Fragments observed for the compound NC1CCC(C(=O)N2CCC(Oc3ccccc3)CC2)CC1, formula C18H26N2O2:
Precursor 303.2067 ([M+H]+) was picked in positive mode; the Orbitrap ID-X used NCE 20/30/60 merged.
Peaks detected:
55.054	4	C4H7+
56.049	8	C3H6N+
67.054	5	C5H7+
79.054	9	C6H7+
81.070	45	C6H9+
84.081	32	C5H10N+
95.049	5	C6H7O+
107.049	7	C7H7O+
133.065	5	C9H9O+
178.123	45	C11H16NO+
204.102	4	C12H14NO2+
286.180	100	C18H24NO2+
